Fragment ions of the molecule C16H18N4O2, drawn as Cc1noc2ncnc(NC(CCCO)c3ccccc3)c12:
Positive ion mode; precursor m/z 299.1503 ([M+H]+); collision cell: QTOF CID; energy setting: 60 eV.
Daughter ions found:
{91.0556, 999} C7H7+,{129.0707, 658} C10H9+,{219.1064, 205}
